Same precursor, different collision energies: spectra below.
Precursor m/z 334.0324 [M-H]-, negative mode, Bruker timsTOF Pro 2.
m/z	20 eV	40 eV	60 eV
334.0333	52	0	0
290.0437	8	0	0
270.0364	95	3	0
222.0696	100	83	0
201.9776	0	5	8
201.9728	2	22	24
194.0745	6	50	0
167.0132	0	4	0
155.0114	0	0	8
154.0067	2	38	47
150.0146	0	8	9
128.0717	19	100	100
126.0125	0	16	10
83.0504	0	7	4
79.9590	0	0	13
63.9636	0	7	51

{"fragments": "270.0364 C12H13ClNO2S-, 201.9728 C7H5ClNO2S-, 128.0717 C6H10NO2-, 79.9590 O3S-, 63.9636 O2S-", "formula": "C13H15ClFNO4S", "smiles": "O=C(O)C1CCCN(S(=O)(=O)Cc2c(F)cccc2Cl)C1"}
